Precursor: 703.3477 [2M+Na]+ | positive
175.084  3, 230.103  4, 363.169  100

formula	C20H24N2O3
fragments	363.169 C20H24N2NaO3+
smiles	Cc1cc(C2CCCN2C(=O)C(C)Oc2ccc3c(c2)CCC3)no1
instrument	Bruker timsTOF Pro 2
collision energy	40 eV
ccs	264.4
